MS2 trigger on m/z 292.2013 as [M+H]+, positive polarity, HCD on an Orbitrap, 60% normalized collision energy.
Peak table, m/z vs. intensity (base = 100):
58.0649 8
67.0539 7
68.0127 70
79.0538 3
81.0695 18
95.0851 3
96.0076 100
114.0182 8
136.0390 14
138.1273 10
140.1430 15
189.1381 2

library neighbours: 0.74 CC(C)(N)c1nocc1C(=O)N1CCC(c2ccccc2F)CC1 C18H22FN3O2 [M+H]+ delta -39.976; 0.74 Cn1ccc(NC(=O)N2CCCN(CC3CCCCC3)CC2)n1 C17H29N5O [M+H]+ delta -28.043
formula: C16H25N3O2
fragments: 96.0076 C4H2NO2+, 81.0695 C6H9+, 68.0127 C3H2NO+
groups: amide, primary amine, pyrrolidine
smiles: CC(C)(N)c1nocc1C(=O)N1CCC2(CCCCC2)C1
